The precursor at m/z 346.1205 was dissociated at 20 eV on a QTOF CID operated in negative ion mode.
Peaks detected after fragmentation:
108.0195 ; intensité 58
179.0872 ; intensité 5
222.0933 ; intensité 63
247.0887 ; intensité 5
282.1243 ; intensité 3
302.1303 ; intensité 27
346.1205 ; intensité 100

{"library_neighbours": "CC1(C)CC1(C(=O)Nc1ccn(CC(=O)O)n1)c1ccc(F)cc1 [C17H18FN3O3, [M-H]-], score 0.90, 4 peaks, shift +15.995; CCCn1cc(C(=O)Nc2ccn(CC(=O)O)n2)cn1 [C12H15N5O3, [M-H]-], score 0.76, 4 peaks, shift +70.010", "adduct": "[M-H]-", "candidate_formulas": "C14H22ClF4NO2 (+0.7 ppm), C17H18FN3O4 (-1.0 ppm), C14H19F2N3O5 (-4.3 ppm); 76 CHNOPSFCl formulas within 10 ppm", "formula": "C17H18FN3O4", "fragments": "302.1303 C16H17FN3O2-, 282.1243 C16H16N3O2-, 222.0933 C12H13FNO2-, 108.0195 C4H2N3O-", "neutral_losses": "CO2 (carbon dioxide) to 302.1303", "rdbe": "10", "smiles": "c1(F)ccc(C2(C(=O)Nc3ccn(CC(=O)O)n3)CCOCC2)cc1"}
